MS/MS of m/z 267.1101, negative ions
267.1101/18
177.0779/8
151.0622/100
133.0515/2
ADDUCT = [M-H]-
NEUTRAL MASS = 268.1172
FORMULA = C11H16N4O4
CLASS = Imidazodiazepines
SMILES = OCC1OC(n2cnc3c2NC=NCC3O)CC1O
NAME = pentostatin
MAIN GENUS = Streptomyces
INSTRUMENT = Orbitrap ID-X
COLLISION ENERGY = NCE 20%
